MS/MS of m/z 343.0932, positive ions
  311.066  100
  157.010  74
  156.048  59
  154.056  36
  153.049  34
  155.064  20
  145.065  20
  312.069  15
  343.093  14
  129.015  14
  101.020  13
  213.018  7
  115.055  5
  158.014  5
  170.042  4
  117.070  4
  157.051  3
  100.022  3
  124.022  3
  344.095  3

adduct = [M+H]+
neutral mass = 342.0850
candidate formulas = C7H18ClF3N6O2S (+1.9 ppm), C17H14N2O6 (+2.2 ppm), C15H16F2N2O3S (+2.8 ppm), C17H17ClF2O3 (+7.3 ppm); 105 CHNOPSFCl formulas within 10 ppm
formula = C15H16F2N2O3S
fragments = 311.066 C14H13F2N2O2S+, 170.042 C8H6F2NO+, 156.048 C7H10NOS+, 155.064 C7H11N2S+, 154.056 C7H10N2S+, 153.049 C7H9N2S+, 129.015 C6H3F2O+, 101.020 C5H3F2+
neutral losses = CH4O (methanol) to 311.066
groups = amide; phenol; methoxy; benzene ring; thiazole; aryl fluoride
smiles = COC(C)c1nc(CN(C)C(=O)c2cc(F)c(O)c(F)c2)cs1
name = 3,5-difluoro-4-hydroxy-N-{[2-(1-methoxyethyl)-1,3-thiazol-4-yl]methyl}-N-methylbenzamide
instrument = Bruker timsTOF Pro 2
collision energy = 20/40/60 eV combined
ccs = 177.8
